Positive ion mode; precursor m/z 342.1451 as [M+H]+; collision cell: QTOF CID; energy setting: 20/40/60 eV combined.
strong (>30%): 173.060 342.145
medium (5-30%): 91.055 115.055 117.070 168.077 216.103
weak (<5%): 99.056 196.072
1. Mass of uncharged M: 341.1376
2. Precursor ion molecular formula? C18H20N3O4+
3. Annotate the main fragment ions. 173.060 C11H9O2+, 168.077 C7H10N3O2+, 117.070 C9H9+
4. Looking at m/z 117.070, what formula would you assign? C9H9+
5. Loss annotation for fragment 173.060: C7H11N3O2
6. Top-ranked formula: C18H19N3O4
7. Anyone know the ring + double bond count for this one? 11
8. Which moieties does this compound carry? amide; benzene ring; morpholine; furan
9. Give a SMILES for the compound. Cc1nnc(C2CN(C(=O)c3cc4cc(C)c(C)cc4o3)CCO2)o1
